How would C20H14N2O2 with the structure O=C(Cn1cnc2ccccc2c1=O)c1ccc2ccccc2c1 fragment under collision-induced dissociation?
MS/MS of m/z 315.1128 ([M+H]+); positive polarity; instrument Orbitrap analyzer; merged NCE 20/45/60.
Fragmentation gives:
[115.0540,5.5]
[132.0442,4.2]
[141.0696,93.8]
[147.0550,16.8]
[155.0488,3.2]
[258.0912,7.8]
[315.1126,100.0]
